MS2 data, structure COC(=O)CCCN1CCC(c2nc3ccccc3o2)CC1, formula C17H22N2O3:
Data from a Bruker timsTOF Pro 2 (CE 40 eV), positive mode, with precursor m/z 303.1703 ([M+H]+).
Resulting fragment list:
strong (>30%): 101.0605 [C5H9O2+] 108.0817 [C7H10N+]
medium (5-30%): 93.0584 [C6H7N+] 98.0608 [C5H8NO+] 152.1077 [C9H14NO+] 160.0763 [C10H10NO+] 182.1182 [C10H16NO2+] 186.0920 [C12H12NO+] 195.1264 202.1110 [C12H14N2O+] 203.1183 [C12H15N2O+] 271.1454 [C16H19N2O2+] 301.1551 303.1710 [C17H23N2O3+]
weak (<5%): 94.0662 [C6H8N+] 194.1186
Collision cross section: 174.4
